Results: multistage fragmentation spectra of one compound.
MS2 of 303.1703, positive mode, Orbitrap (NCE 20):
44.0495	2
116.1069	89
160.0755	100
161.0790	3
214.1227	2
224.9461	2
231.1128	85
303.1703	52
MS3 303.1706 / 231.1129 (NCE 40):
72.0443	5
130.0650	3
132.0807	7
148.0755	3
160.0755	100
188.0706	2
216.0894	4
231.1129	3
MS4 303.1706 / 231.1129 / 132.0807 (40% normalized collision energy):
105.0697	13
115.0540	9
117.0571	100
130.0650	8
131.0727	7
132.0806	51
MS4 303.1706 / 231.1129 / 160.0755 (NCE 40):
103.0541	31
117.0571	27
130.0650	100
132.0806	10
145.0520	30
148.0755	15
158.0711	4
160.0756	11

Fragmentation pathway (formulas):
C17H23N2O3+, minus C4H8O gives C13H15N2O2+, minus C4H5NO2 gives C9H10N+
C17H23N2O3+, minus C4H8O gives C13H15N2O2+, minus C3H5NO gives C10H10NO+
Question: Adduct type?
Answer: [M+H]+
Question: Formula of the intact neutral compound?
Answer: C17H22N2O3
Question: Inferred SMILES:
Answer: COc1cccc2[nH]cc(CC(=O)N3CCOCC3(C)C)c12
